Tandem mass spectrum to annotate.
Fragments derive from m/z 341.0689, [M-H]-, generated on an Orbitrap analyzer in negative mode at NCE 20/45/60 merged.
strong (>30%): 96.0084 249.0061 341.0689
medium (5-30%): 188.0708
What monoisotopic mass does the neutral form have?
342.0771
Precursor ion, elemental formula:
C18H14ClN2O3-
Peak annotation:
249.0061 C11H6ClN2O3-; 188.0708 C11H10NO2-; 96.0084 C4H2NO2-
Interpret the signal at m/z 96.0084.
C4H2NO2-
Neutral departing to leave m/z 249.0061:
C7H8
Formula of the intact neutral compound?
C18H15ClN2O3
Sum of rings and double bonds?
12
Detected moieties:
amide; imide; benzene ring; aryl chloride
Give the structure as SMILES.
O=C(NN1C(=O)C2C3C=CC(C4CC34)C2C1=O)c1ccc(Cl)cc1
